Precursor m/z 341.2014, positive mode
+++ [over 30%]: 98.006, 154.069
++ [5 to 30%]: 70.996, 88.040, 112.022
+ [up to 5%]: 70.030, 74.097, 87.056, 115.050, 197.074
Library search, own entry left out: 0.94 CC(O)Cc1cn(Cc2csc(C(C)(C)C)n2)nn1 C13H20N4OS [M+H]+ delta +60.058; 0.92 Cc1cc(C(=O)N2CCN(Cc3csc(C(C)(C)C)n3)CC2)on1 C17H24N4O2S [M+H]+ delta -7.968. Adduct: [M+H]+. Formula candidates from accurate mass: C17H34Cl2O2 (+1.6 ppm), C16H28N4O2S (+2.4 ppm), C20H30ClFO (-8.2 ppm); 34 CHNOPSFCl formulas within 10 ppm. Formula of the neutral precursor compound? C16H28N4O2S. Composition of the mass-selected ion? C16H29N4O2S+. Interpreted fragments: 154.069 C8H12NS+; 98.006 C4H4NS+. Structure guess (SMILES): CCC(C)NC(=O)C(C)NC(=O)NCc1csc(C(C)(C)C)n1. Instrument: Bruker timsTOF Pro 2. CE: 60 eV. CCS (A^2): 186.5.
